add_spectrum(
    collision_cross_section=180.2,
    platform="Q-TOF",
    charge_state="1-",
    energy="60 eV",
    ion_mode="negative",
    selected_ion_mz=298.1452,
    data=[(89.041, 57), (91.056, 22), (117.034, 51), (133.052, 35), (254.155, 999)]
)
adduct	[M-H]-
candidate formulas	C10H23ClFN5O2 (+0.2 ppm), C18H21NO3 (+1.1 ppm), C11H27ClN3O2P (-1.6 ppm), C16H18FN5 (-7.2 ppm); 25 CHNOPSFCl formulas within 10 ppm
formula	C18H21NO3
fragments	254.155 C17H20NO-; 133.052 C8H7NO-; 117.034 C8H5O-; 89.041 C7H5-
smiles	Cc1ccc(C(=O)N2C3CC4CC(C3)CC2C4)cc1C(=O)O
